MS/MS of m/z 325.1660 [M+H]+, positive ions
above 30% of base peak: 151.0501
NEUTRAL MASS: 324.1586
FORMULA: C18H20N4O2
FRAGMENTS: 151.0501 C7H7N2O2+
SMILES: O=C(c1cnn2c1OCCC2)N1CCN(C2CC2)c2ccccc21
INSTRUMENT: Orbitrap ID-X
COLLISION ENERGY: 20% (normalized)
